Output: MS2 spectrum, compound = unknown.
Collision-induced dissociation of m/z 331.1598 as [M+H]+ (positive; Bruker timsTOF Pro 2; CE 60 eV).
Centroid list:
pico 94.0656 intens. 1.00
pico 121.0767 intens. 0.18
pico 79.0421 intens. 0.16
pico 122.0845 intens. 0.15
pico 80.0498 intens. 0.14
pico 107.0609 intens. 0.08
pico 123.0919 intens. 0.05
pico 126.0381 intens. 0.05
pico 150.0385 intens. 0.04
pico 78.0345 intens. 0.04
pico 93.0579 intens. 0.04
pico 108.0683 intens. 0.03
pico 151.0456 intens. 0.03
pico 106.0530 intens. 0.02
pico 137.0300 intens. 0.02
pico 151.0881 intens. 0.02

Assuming [M+H]+, subtracting the adduct gives 331.1598 - 1.0073 = 330.1525 Da for the neutral.
Accurate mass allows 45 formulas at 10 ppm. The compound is C17H22N4OS (+3.3 ppm, 9 rings plus double bonds).
My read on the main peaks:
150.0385 C8H8NS+, loss of C9H15N3O
126.0381 C6H8NS+, loss of C11H15N3O
123.0919 C7H11N2+, loss of C10H12N2OS
122.0845 C7H10N2+, loss of C10H13N2OS
121.0767 C7H9N2+, loss of C10H14N2OS
107.0609 C6H7N2+, loss of C11H16N2OS
94.0656 C6H8N+, loss of C11H15N3OS
80.0498 C5H6N+, loss of C12H17N3OS
79.0421 C5H5N+, loss of C12H18N3OS
Putative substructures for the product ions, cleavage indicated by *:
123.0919 *c1ccnc(N(C)C)c1
122.0845 *c1ccnc(N(C)C)c1
121.0767 *c1ccnc(N(C)C)c1
79.0421 *c1ccnc(*)c1
These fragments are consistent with N,N-dimethyl-4-[3-(4-methyl-1,3-thiazol-2-yl)piperidine-1-carbonyl]pyridin-2-amine, C17H22N4OS (Cc1csc(C2CCCN(C(=O)c3ccnc(N(C)C)c3)C2)n1).
